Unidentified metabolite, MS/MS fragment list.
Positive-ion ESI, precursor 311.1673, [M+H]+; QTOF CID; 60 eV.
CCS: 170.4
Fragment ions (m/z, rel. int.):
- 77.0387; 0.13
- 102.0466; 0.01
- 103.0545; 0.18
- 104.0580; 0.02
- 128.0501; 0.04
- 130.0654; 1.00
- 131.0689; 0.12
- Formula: C18H19FN4
- Putative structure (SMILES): Fc1cccnc1N1CCC(NCc2cccc3[nH]ccc23)C1
